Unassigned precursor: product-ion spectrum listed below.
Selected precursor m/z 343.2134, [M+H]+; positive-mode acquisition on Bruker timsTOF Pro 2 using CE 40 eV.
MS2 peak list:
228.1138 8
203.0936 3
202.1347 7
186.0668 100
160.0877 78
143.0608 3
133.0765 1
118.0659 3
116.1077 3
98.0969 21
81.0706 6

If [M+H]+ is correct, the neutral compound is 343.2134 - 1.0073 = 342.2061 Da.
The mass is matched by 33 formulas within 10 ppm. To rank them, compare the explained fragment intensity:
C19H26N4O2 +1.6 ppm, 100%
C16H27FN4O3 -1.7 ppm, 99%
C17H31N2O3P -3.2 ppm, 99%
C15H22N10 +9.4 ppm, 99%
Coverage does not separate C19H26N4O2 from C15H22N10; the formula is C19H26N4O2 (+1.6 ppm, RDBE 9).
Fragments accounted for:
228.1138 C13H14N3O+, loss of C6H13NO
202.1347 C12H16N3+, loss of C7H11NO2
186.0668 C10H8N3O+, loss of C9H19NO
160.0877 C9H10N3+, loss of C10H17NO2
98.0969 C6H12N+, loss of C13H15N3O2
Here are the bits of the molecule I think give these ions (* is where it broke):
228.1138 *C(=O)Nc1cc(-c2ccccc2)nn1C(C)C
202.1347 *Nc1cc(-c2ccccc2)nn1C(C)C
186.0668 *C(=O)Nc1cc(-c2ccccc2)nn1*
160.0877 *Nc1cc(-c2ccccc2)nn1*
ID: CC(C)n1nc(-c2ccccc2)cc1NC(=O)NC1CCCCC1O  FORMULA: C19H26N4O2
